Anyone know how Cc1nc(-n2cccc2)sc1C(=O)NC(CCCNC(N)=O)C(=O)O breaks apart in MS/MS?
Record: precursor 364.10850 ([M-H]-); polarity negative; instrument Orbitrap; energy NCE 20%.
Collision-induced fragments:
large, over 30%:
321.10046, 163.03230
medium, 5 to 30%:
364.10626, 347.07974, 157.06065, 41.99795
small, up to 5%:
304.07413, 303.09042, 277.11084, 139.05025, 70.99539
